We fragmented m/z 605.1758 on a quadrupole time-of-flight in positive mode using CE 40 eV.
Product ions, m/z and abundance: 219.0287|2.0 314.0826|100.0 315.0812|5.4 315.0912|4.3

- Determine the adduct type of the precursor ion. [2M+Na]+
- Neutral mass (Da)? 291.0929
- Suggest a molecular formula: C15H17NO3S
